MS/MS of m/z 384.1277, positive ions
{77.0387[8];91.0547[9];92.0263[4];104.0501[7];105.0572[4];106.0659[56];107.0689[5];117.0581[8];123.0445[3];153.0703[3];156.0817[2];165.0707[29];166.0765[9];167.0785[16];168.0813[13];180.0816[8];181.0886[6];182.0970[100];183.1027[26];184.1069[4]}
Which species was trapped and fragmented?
[M+H]+
What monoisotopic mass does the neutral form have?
383.1191
Formulas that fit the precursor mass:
C13H21Cl2F2N7 (+0.2 ppm), C11H17ClF3N9O (+2.0 ppm), C21H21NO4S (+3.4 ppm); 124 CHNOPSFCl formulas within 10 ppm
Give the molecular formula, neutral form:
C21H21NO4S
Proposed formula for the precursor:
C21H22NO4S+
Compound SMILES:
COc1ccc(OC)c(S(=O)(=O)Nc2ccccc2Cc2ccccc2)c1
MS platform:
Bruker timsTOF Pro 2
CE:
60 eV
Collision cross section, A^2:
181.0
